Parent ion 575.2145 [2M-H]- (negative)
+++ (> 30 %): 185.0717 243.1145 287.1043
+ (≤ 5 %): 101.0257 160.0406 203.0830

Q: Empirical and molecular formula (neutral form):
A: C15H16N2O4
Q: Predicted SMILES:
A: O=C(O)CC1COCCN1C(=O)c1cccc2[nH]ccc12
Q: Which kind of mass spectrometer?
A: Bruker timsTOF Pro 2
Q: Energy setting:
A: 40 eV
Q: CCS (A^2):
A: 226.2
